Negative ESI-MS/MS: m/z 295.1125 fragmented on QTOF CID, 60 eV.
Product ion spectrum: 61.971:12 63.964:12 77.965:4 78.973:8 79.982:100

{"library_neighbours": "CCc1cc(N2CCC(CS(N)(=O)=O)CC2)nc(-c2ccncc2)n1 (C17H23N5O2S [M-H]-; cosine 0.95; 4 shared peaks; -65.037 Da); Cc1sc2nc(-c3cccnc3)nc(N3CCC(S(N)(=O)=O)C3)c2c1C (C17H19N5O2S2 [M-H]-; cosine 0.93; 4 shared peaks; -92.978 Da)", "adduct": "[M-H]-", "formula": "C14H20N2O3S", "fragments": "79.982 H2NO2S-, 78.973 HNO2S-, 77.965 NO2S-, 63.964 O2S-, 61.971 NOS-", "rdbe": "6", "smiles": "Cc1cc(C)c(S(N)(=O)=O)cc1C(=O)NCC1CCC1", "name": "N-(cyclobutylmethyl)-2,4-dimethyl-5-sulfamoylbenzamide"}
